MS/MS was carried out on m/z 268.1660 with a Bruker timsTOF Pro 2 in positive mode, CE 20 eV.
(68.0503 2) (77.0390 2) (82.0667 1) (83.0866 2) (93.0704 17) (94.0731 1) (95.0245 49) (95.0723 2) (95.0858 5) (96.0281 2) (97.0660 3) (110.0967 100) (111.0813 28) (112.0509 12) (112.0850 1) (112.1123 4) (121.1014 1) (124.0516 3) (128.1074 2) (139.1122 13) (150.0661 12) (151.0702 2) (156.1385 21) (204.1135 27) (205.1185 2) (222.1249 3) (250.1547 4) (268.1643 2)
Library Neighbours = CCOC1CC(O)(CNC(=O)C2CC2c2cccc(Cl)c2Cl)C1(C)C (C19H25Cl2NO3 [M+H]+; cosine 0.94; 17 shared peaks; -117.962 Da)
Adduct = [M+H]+
Neutral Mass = 267.1583
Formula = C13H21N3O3
Fragments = 111.0813 C7H11O+, 110.0967 C7H12N+, 95.0245 C4H3N2O+
Smiles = CCOC1CC(O)(CNC(=O)c2cn[nH]c2)C1(C)C
